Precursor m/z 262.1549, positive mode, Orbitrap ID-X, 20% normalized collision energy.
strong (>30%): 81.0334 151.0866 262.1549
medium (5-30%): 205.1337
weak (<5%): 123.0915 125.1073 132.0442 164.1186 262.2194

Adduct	[M+H]+
Candidate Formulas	C14H19N3O2 (-0.4 ppm), C9H20ClN7 (+2.9 ppm), C9H19F4N3O (+4.6 ppm); 5 CHNOPSFCl formulas within 5 ppm
Formula	C14H19N3O2
Groups	amide; furan; pyrazole
Smiles	CCn1nc(C)c(C(=O)N(C)Cc2ccoc2)c1C
